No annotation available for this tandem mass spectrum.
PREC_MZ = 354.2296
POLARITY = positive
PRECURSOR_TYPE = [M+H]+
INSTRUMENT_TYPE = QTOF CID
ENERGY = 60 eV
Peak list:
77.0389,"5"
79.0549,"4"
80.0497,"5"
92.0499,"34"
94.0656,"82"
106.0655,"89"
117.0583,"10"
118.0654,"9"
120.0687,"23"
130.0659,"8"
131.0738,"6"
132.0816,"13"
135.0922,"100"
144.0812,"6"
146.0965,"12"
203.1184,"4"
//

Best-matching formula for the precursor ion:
C20H28N5O+
The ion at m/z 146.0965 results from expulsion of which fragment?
C10H16N4O
Which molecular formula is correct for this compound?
C20H27N5O
Can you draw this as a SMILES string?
CN(C)c1cccc(CNC(=O)N2CCC(Cc3cccnc3)CC2)n1
